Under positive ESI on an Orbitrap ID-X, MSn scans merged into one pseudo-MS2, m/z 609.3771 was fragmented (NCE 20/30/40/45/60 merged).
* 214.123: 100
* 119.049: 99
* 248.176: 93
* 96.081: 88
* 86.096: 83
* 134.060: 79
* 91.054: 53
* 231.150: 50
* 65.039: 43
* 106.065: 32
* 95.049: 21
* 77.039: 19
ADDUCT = [M+H]+
FORMULA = C33H48N6O5
SMILES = CCC(C)C(NC(=O)C(CC1CCCCC1)NC(=O)c1ccno1)C(=O)NCc1cccc(C(=O)N2CCC(CN)CC2)c1
